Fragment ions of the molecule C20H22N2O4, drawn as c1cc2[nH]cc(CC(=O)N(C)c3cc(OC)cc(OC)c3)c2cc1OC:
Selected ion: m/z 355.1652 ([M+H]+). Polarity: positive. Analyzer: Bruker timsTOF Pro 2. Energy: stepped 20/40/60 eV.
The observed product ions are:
data = {117.058: (11, "C8H7N+"), 145.053: (22, "C9H7NO+"), 153.079: (4, "C8H11NO2+"), 160.077: (100, "C10H10NO+"), 168.103: (26, "C9H14NO2+"), 194.082: (2, "C10H12NO3+"), 355.166: (8, "C20H23N2O4+")}
